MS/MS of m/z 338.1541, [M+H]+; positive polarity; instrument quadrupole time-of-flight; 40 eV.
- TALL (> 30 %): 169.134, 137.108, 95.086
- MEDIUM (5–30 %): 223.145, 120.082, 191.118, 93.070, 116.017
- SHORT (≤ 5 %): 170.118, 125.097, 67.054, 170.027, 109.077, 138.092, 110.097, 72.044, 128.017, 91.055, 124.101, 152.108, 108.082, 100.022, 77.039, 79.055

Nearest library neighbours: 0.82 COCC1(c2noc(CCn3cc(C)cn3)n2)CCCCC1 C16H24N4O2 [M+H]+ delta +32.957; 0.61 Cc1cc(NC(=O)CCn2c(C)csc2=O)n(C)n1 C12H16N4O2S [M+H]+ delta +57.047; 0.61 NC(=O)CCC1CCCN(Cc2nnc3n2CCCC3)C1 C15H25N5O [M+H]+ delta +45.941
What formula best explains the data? C16H23N3O3S
Precursor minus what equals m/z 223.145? C4H5NOS
Which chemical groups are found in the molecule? methoxy; thiazole
Proposed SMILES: COCC1(c2noc(CCn3c(C)csc3=O)n2)CCCCC1
What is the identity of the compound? 3-(2-{3-[1-(methoxymethyl)cyclohexyl]-1,2,4-oxadiazol-5-yl}ethyl)-4-methyl-2,3-dihydro-1,3-thiazol-2-one
